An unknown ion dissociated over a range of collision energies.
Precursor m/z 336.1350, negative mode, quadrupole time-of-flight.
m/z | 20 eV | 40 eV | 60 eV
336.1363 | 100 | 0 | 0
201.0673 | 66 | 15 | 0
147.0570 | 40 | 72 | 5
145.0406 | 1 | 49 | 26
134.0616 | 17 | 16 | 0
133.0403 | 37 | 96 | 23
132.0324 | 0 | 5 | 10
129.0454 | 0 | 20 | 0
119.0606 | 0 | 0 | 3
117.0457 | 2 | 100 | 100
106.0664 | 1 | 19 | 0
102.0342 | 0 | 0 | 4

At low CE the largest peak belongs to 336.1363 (C19H18N3O3-); by high CE, 117.0457 (C7H5N2-) is largest.
Adduct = [M-H]-
Fragments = 201.0673 C11H9N2O2-, 147.0570 C8H7N2O-, 145.0406 C8H5N2O-, 134.0616 C8H8NO-, 133.0403 C7H5N2O-, 132.0324 C7H4N2O-, 129.0454 C8H5N2-, 117.0457 C7H5N2-
Formula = C19H19N3O3
Name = 4-{2-[(1,3-dihydro-2-benzofuran-5-yl)amino]propanoyl}-1,2,3,4-tetrahydroquinoxalin-2-one
Smiles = CC(Nc1ccc2c(c1)COC2)C(=O)N1CC(=O)Nc2ccccc21
